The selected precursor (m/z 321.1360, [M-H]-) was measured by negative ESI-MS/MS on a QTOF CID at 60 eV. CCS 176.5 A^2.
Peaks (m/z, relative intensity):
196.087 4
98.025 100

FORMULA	C18H18N4O2
FRAGMENTS	196.087 C12H10N3-, 98.025 C4H4NO2-
RDBE	12
SMILES	Cc1cc(C)c2ncc(C#N)c(NCCN3C(=O)CCC3=O)c2c1
